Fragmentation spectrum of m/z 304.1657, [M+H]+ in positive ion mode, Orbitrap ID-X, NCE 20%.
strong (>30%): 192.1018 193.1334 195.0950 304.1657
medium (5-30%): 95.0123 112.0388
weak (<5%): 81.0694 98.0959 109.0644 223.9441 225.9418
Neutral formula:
C16H21N3O3
Output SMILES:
CC(C)c1noc(C2(NC(=O)c3ccoc3)CCCCC2)n1
Name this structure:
N-{1-[3-(PROPAN-2-YL)-1,2,4-OXADIAZOL-5-YL]CYCLOHEXYL}FURAN-3-CARBOXAMIDE
